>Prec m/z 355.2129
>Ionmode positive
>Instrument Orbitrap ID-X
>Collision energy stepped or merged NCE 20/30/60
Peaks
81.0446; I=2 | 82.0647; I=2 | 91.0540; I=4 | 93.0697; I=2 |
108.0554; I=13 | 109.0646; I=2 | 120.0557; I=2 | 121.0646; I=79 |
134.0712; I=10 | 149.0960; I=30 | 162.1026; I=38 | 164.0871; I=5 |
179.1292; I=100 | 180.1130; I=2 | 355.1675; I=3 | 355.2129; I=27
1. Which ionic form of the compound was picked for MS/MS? [M+H]+
2. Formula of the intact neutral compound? C20H26N4O2
3. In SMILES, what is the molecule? CCC(C(=O)NC1CCCN(c2cccnn2)C1)c1ccc(OC)cc1
